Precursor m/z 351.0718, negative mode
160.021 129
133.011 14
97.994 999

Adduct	[M-H]-
Formula	C18H13FN4OS
Smiles	C(=O)(N=c1sccn1Cc1ccccc1F)c1c[nH]c2ncccc12
Name	N-{3-[(2-fluorophenyl)methyl]-2,3-dihydro-1,3-thiazol-2-ylidene}-1H-pyrrolo[2,3-b]pyridine-3-carboxamide
Instrument	Bruker timsTOF Pro 2
Collision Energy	60 eV
Ccs	184.2
